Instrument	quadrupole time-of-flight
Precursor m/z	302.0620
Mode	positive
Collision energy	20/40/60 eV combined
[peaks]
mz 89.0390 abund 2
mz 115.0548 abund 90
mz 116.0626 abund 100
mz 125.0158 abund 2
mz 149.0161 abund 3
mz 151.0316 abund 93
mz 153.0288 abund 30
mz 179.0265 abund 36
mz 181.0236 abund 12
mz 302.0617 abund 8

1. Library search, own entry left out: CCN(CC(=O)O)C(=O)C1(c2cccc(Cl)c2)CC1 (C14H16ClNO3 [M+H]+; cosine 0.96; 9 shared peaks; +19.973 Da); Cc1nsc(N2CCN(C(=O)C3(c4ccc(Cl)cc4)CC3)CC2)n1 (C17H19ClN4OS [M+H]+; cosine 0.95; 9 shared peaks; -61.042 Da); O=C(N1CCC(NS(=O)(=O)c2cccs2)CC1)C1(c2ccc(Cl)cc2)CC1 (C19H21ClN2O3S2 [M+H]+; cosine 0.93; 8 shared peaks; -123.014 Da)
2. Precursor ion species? [M+H]+
3. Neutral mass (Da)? 301.0539
4. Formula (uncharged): C13H16ClNO3S
5. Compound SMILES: CS(=O)(=O)CCNC(=O)C1(c2cccc(Cl)c2)CC1
